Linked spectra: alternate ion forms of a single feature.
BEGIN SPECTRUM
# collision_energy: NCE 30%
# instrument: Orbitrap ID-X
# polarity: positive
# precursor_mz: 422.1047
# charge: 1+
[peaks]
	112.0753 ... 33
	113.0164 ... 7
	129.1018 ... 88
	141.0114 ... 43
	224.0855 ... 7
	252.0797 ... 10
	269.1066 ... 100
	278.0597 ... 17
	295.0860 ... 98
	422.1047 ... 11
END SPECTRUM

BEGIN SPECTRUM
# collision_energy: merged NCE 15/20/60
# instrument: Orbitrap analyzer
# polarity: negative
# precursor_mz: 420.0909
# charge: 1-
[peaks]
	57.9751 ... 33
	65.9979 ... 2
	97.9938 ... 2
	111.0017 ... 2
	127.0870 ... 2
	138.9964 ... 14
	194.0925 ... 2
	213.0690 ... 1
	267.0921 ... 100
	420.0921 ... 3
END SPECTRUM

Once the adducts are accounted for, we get 421.0974 from 422.1047 as [M+H]+; 421.0982 from 420.0909 as [M-H]-.
{"formula": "C18H20ClN5O3S", "fragments": "from the [M+H]+ precursor, 295.0860 C12H15N4O3S+, 269.1066 C11H17N4O2S+, 141.0114 C5H5N2OS+, 129.1018 C6H13N2O+, 112.0753 C6H10NO+", "smiles": "NC(=O)C1CCN(C(=O)Cc2csc(NC(=O)Nc3ccc(Cl)cc3)n2)CC1", "name": "1-[2-(2-{[(4-CHLOROPHENYL)CARBAMOYL]AMINO}-1,3-THIAZOL-4-YL)ACETYL]PIPERIDINE-4-CARBOXAMIDE"}
